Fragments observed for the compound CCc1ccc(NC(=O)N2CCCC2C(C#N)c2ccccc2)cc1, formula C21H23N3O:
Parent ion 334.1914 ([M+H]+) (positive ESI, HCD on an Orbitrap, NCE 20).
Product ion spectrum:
Strong (>30%): [70.0650 [C4H8N+] 122.0963 [C8H12N+]]
Medium (5-30%): [334.1909 [C21H24N3O+] 217.1334 [C13H17N2O+] 187.1228 [C12H15N2+] 213.1021 [C13H13N2O+]]
Weak (<5%): [170.0963 [C12H12N+]]
